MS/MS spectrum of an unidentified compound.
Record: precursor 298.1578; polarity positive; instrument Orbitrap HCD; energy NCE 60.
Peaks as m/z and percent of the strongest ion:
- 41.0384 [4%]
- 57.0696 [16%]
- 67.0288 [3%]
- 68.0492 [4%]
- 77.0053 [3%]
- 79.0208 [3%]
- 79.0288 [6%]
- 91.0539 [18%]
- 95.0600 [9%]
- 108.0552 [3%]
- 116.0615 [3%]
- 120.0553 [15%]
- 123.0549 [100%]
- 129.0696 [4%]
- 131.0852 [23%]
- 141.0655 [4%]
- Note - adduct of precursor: [M+H]+
- Formula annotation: C14H23N3O2S
- Structure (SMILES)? CCc1c(C(=O)N2CC[S+]([O-])CC2)cnn1CC(C)C
